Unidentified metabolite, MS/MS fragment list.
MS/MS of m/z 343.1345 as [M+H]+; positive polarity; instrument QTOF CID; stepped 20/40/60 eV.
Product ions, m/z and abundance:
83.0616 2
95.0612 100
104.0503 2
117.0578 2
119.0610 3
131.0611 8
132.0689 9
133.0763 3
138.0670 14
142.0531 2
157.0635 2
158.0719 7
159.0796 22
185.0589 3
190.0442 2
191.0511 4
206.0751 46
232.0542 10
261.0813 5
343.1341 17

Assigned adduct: [M+H]+. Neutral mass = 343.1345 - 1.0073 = 342.1272 Da.
Of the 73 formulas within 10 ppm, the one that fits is C16H18N6OS (+2.8 ppm, RDBE 11).
Taking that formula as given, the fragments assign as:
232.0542 C11H10N3OS+, loss of C5H9N3
206.0751 C10H12N3S+, loss of C6H7N3O
158.0719 C9H8N3+, loss of C7H11N3OS
138.0670 C6H8N3O+, loss of C10H11N3S
95.0612 C5H7N2+, loss of C11H12N4OS
Substructure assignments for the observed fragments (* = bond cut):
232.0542 *C(=O)Nc1c(SC)cnn1-c1ccccc1
206.0751 *Nc1c(SC)cnn1-c1ccccc1
158.0719 *Nc1c(*)cnn1-c1ccccc1
138.0670 *C(=O)NCc1ccnn1C
The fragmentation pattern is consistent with CSc1cnn(-c2ccccc2)c1NC(=O)NCc1ccnn1C, formula C16H18N6OS.
